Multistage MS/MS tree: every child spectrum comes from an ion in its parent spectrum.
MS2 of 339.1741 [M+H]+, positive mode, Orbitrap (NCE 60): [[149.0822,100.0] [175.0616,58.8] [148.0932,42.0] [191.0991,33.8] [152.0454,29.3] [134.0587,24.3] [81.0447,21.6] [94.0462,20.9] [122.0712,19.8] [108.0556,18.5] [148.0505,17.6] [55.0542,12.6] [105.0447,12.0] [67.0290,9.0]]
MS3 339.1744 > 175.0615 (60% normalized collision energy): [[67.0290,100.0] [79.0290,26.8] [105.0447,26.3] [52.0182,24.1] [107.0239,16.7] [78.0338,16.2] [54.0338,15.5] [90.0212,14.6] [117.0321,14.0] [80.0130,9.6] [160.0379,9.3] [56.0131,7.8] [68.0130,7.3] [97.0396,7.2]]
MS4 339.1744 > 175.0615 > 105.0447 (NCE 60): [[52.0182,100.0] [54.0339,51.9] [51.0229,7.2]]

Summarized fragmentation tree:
C15H21F2N6O+ -(C7H14F2N2)-> C8H7N4O+ -(C2H2N2O)-> C6H5N2+
1. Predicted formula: C15H20F2N6O
2. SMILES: Cc1cc2nccc(NC(=O)NC3CCN(CC(F)F)CC3)n2n1
3. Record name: 1-[1-(2,2-difluoroethyl)piperidin-4-yl]-3-{2-methylpyrazolo[1,5-a]pyrimidin-7-yl}urea
